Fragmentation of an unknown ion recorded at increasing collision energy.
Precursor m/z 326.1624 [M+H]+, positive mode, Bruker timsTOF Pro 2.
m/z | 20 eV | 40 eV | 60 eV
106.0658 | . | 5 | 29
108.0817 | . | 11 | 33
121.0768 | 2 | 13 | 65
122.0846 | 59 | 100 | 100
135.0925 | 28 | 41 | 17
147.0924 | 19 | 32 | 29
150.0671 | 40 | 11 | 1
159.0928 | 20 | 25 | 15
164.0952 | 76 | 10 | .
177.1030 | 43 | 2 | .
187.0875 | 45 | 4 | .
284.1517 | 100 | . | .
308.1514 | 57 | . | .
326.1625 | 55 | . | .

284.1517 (C15H18N5O+) is most intense at low collision energy but is overtaken by 122.0846 (C7H10N2+) at high collision energy.
Q: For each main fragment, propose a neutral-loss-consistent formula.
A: 308.1514 C17H18N5O+; 284.1517 C15H18N5O+; 187.0875 C11H11N2O+; 177.1030 C10H13N2O+; 159.0928 C10H11N2+; 150.0671 C7H8N3O+; 147.0924 C9H11N2+; 135.0925 C8H11N2+
Q: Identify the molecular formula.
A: C17H19N5O2
Q: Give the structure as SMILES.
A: CC(=O)Nc1ccc(C)cc1NCc1cc(-c2cnn(C)c2)no1
